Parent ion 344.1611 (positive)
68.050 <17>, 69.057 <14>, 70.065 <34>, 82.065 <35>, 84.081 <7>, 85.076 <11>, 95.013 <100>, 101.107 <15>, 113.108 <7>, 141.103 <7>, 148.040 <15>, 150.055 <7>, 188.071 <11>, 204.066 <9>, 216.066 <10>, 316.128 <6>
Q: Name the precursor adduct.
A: [M+H]+
Q: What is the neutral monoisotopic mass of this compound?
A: 343.1532
Q: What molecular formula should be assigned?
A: C18H21N3O4
Q: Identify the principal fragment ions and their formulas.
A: 95.013 C5H3O2+, 82.065 C5H8N+, 70.065 C4H8N+
Q: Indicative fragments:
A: 70.065 = pyrrolinium (proline/pyrrolidine immonium)
Q: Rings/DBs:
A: 10
Q: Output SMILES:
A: CN(C(=O)COc1cccc(NC(=O)c2ccco2)c1)C1CCNC1
Q: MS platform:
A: Bruker timsTOF Pro 2
Q: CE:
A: 40 eV
Q: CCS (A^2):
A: 178.1
